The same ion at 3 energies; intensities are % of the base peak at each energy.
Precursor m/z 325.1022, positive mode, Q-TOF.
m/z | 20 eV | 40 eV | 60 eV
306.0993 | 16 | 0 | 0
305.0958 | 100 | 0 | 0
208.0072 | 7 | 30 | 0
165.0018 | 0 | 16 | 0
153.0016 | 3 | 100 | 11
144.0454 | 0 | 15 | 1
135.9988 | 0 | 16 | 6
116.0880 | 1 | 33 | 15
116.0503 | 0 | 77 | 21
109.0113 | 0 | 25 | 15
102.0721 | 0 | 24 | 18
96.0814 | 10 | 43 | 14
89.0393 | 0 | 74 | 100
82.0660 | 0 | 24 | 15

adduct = [M+H]+
fragments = 305.0958 C15H17N2O3S+, 208.0072 C9H6NO3S+, 135.9988 C4H5FO2S+, 116.0880 C6H11FN+, 102.0721 C5H9FN+, 96.0814 C6H10N+, 82.0660 C5H8N+
formula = C15H17FN2O3S
smiles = CC1(F)CCCN(S(=O)(=O)c2ccccc2-c2ccno2)C1
